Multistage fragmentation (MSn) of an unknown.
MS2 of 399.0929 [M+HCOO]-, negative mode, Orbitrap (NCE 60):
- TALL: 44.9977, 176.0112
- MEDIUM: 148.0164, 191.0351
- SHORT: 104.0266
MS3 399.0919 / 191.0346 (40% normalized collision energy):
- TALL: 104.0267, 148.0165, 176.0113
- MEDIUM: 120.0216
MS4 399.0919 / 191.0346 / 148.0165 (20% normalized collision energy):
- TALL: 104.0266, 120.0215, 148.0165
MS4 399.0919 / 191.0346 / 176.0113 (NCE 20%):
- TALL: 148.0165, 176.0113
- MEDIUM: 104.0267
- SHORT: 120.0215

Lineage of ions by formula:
C17H19O11-, minus C7H12O7 gives C10H7O4-, minus C2H3O gives C8H4O3-
C17H19O11-, minus C7H12O7 gives C10H7O4-, minus CH3 gives C9H4O4-
{"formula": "C16H18O9", "class": "Coumarins and derivatives / Coumarin glycosides", "smiles": "O=c1ccc2cc(OC)c(OC3OC(CO)C(O)C(O)C3O)cc2o1", "name": "Scopolin", "reported_from": "Murraya paniculata, Artemisia iwayomogi and others"}
